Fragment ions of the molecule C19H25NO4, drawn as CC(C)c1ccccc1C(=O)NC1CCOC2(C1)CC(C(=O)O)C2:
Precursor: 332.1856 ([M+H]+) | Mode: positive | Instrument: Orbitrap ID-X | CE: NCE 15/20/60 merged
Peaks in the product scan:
147.0805 = 100, 129.0709 = 57, 164.1072 = 16, 91.0549 = 8, 332.1847 = 8, 93.0702 = 7, 128.0633 = 7, 79.0548 = 3
